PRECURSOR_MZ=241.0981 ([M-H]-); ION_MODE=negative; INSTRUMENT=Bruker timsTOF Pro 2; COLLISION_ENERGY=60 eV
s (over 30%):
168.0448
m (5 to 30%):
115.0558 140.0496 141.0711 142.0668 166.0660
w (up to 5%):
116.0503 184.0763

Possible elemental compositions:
C14H14N2O2 (-0.6 ppm), C9H15ClN6 (+2.9 ppm), C9H17F3N2S (-4.5 ppm), C7H11FN8O (+5.7 ppm), C7H19FN4S2 (+7.7 ppm); 17 CHNOPSFCl formulas within 10 ppm
Write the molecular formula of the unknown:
C14H14N2O2
Rings/DBs:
9
Identify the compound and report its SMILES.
c1(-c2cc(C(=O)NC)c(=O)[nH]c2C)ccccc1
Library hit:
N,6-dimethyl-2-oxo-5-phenyl-1,2-dihydropyridine-3-carboxamide
